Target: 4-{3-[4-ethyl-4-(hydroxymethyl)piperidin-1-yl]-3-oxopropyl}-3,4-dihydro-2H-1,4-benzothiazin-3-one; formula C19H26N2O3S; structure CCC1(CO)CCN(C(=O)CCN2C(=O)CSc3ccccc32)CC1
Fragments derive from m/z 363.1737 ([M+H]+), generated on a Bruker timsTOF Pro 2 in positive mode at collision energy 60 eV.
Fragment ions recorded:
[178.0331,2][C9H8NOS+] [166.0327,15][C8H8NOS+] [150.0376,100][C8H8NS+] [149.0300,3][C8H7NS+] [148.0220,3][C8H6NS+] [144.1389,8][C8H18NO+] [126.1284,5][C8H16N+] [117.0574,47][C8H7N+] [116.0500,3][C8H6N+] [109.0109,6][C6H5S+]
Ion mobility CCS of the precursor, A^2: 188.3
